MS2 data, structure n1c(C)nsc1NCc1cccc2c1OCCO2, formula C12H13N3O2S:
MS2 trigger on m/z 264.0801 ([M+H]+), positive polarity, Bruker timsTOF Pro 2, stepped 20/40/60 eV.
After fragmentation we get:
# intense
149.060
# moderate
264.081 105.034 103.054 91.054 77.039
# faint
121.065 93.070
Ion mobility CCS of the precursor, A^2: 154.3
